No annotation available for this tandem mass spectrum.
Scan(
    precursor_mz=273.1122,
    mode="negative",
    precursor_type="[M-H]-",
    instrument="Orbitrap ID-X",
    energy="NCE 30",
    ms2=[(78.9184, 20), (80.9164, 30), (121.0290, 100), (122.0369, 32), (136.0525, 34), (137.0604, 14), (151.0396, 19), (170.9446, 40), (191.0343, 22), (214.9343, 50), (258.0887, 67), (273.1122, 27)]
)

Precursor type [M-H]-; M(neutral) = 273.1122 + 1.0073 = 274.1195 Da.
We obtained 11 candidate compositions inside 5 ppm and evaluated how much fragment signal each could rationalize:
C10H19N4O3P 0.0 ppm, 47%
C9H15FN6O3 +1.9 ppm, 47%
C16H18O4 -3.8 ppm, 67%
Formula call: C16H18O4 | -3.8 ppm | RDBE 8
Consistent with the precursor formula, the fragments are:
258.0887 C15H14O4-, loss of a methyl radical (CH3)
137.0604 C8H9O2-, loss of C8H8O2
136.0525 C8H8O2-, loss of C8H9O2
122.0369 C7H6O2-, loss of C9H11O2
121.0290 C7H5O2-, loss of C9H12O2
Natural-product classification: Shikimates and Phenylpropanoids / Stilbenoids / Monomeric stilbenes
Structure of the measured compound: Gigantol, C16H18O4, COc1cc(O)cc(CCc2ccc(OC)c(O)c2)c1.
